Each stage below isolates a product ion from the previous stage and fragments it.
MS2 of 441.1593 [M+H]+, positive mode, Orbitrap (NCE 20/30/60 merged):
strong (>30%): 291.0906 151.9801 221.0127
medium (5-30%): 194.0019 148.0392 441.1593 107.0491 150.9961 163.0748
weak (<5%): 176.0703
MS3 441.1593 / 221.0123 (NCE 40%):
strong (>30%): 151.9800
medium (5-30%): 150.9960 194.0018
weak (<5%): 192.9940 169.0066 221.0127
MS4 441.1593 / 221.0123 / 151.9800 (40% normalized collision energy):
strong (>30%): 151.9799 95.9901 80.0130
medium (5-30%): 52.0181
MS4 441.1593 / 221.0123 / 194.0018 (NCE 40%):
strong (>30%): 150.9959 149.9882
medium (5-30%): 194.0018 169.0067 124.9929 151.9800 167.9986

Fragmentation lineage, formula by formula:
C22H25N4O4S+, minus C14H20O2 gives C8H5N4O2S+, minus CHN gives C7H4N3O2S+
Question: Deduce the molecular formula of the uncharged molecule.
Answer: C22H24N4O4S
Question: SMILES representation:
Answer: CCOc1ccc(C(=O)Cn2nc3n(CCC(C)C)c(=O)c4sccc4n3c2=O)cc1
